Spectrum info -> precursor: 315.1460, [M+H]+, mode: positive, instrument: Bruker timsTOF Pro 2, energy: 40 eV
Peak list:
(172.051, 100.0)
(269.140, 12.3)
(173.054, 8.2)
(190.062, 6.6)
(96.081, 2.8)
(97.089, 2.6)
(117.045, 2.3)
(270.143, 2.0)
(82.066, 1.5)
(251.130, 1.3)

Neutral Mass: 314.1379
Fragments: 269.140 C15H17N4O+; 172.051 C9H6N3O+
Formula: C16H18N4O3
Rdbe: 10
Groups: carboxylic acid; amide; benzene ring; piperidine
Smiles: CC1(C(=O)O)CCCN(C(=O)c2ncn(-c3ccccc3)n2)C1
